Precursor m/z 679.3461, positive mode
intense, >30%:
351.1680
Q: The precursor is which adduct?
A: [2M+Na]+
Q: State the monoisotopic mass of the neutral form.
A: 328.1787
Q: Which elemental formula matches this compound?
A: C19H24N2O3
Q: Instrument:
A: Bruker timsTOF Pro 2
Q: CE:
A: 40 eV
Q: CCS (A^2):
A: 270.2
